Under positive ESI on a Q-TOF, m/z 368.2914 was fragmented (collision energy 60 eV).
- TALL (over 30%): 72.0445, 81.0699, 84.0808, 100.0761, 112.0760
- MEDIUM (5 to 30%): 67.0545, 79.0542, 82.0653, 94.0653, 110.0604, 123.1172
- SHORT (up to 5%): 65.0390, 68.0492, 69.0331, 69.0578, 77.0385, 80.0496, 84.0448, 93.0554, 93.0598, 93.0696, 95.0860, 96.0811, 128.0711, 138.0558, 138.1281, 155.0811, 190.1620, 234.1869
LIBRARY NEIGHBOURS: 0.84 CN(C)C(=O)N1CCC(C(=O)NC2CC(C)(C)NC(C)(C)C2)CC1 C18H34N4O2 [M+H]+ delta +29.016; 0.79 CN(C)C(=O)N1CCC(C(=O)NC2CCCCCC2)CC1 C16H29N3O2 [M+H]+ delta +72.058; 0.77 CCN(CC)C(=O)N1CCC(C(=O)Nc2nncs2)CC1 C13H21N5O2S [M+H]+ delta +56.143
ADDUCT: [M+H]+
NEUTRAL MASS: 367.2835
FORMULA: C20H37N3O3
FRAGMENTS: 112.0760 C6H10NO+; 100.0761 C5H10NO+; 84.0808 C5H10N+; 81.0699 C6H9+; 72.0445 C3H6NO+
NAME: N4-(2-cyclohexyl-2-hydroxypropyl)-N1,N1-diethylpiperidine-1,4-dicarboxamide
SMILES: CCN(CC)C(=O)N1CCC(C(=O)NCC(C)(O)C2CCCCC2)CC1
